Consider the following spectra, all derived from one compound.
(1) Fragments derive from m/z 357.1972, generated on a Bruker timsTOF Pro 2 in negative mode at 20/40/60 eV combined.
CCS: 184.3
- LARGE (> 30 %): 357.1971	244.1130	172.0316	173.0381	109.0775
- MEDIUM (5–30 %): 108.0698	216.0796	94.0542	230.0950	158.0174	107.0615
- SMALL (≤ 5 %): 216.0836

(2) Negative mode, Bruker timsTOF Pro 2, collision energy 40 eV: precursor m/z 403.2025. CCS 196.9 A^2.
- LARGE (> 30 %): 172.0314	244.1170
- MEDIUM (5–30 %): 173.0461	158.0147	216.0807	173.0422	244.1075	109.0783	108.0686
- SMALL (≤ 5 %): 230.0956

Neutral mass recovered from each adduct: 358.2045 from 357.1972 as [M-H]-; 358.2043 from 403.2025 as [M+HCOO]-.
- Formula: C16H30N4O3S
- Product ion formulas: from the [M-H]- precursor, 244.1130 C10H18N3O2S-; 216.0796 C8H14N3O2S-; 173.0381 C6H9N2O2S-; 109.0775 C6H9N2-; 108.0698 C6H8N2-
- Best-matching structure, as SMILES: CCN(CC)S(=O)(=O)c1c(C)nn(CC(=O)NC(C)(C)CC)c1C
